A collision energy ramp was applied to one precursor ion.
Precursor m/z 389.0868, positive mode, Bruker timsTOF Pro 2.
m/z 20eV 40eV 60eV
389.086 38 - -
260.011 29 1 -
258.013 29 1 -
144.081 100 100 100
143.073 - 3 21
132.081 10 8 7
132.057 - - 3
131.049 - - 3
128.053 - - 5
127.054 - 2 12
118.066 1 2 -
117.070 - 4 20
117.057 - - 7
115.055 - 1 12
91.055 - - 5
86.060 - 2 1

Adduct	[M+H]+
Fragments	258.013 C10H13BrNO2+, 144.081 C10H10N+, 143.073 C10H9N+, 127.054 C10H7+, 115.055 C9H7+
Formula	C19H21BrN2O2
Smiles	OC(CNCCc1c[nH]c2ccccc12)COc1cccc(Br)c1
